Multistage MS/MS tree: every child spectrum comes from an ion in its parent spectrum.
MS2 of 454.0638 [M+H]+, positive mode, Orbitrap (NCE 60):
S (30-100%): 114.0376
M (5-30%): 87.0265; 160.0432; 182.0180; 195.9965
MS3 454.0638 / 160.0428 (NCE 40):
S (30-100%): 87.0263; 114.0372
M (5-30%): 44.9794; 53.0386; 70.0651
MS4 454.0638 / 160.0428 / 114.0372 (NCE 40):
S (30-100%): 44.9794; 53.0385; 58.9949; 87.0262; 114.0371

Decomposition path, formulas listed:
C19H18ClFN3O5S+, minus C13H8ClFN2O3 gives C6H10NO2S+, minus CH2O2 gives C5H8NS+
Neutral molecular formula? C19H17ClFN3O5S. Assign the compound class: Organic acids and derivatives > Carboxylic acids and derivatives > Amino acids, peptides, and analogues. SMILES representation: Cc1onc(-c2c(F)cccc2Cl)c1C(=O)NC1C(=O)N2C1SC(C)(C)C2C(=O)O. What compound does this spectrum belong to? Flucloxacillin.
